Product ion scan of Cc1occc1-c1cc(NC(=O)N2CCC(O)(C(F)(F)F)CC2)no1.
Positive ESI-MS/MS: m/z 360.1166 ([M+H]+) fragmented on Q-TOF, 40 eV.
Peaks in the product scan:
5-30%:
115.0357 120.0453 135.0555 163.0493 125.0210 148.0377 77.0201 105.0509 153.0532
>30%:
196.0583 109.0289 191.0448 152.0685 132.0619 170.0793 135.0428
CCS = 181.1
